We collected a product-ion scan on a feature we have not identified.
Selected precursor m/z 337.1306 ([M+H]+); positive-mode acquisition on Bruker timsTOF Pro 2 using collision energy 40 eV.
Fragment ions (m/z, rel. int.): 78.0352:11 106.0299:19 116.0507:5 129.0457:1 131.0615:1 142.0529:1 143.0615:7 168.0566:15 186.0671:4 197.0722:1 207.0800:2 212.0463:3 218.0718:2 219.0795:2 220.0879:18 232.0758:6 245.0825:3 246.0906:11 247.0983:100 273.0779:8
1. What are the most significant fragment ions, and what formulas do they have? 273.0779 C16H9N4O+, 247.0983 C15H11N4+, 168.0566 C10H6N3+, 106.0299 C6H4NO+, 78.0352 C5H4N+
2. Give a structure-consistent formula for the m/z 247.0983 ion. C15H11N4+
3. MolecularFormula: C18H16N4O3
4. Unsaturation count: 13
5. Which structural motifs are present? ester, amide, benzene ring, pyridine, pyrazole
6. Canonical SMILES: CCOC(=O)c1ccn(-c2ccccc2NC(=O)c2ccncc2)n1
